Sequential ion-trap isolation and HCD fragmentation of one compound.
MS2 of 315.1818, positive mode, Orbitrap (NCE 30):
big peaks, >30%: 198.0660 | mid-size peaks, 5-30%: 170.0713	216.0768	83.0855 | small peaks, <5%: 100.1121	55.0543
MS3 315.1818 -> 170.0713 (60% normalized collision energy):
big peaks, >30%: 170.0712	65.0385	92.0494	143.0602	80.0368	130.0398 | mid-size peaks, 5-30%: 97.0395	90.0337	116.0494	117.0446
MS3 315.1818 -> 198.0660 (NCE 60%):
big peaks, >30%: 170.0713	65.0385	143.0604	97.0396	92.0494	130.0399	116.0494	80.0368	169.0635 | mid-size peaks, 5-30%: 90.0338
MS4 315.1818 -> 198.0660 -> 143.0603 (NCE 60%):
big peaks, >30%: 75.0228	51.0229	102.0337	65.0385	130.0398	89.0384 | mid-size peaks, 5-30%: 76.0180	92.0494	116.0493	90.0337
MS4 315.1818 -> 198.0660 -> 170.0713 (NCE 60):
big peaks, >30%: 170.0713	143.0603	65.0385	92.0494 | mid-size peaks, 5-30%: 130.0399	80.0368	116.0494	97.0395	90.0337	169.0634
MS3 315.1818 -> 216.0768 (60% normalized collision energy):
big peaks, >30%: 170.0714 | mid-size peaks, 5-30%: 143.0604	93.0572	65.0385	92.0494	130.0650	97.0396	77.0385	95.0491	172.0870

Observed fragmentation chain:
C17H23N4O2+ -(C7H15NO2)-> C10H8N3+
C17H23N4O2+ -(C6H15NO)-> C11H8N3O+ -(C2HNO)-> C9H7N2+
C17H23N4O2+ -(C6H15NO)-> C11H8N3O+ -(CO)-> C10H8N3+
Adduct	[M+H]+
Formula	C17H22N4O2
Smiles	CCC(C)C(CO)NC(=O)c1cccc(Nc2ncccn2)c1
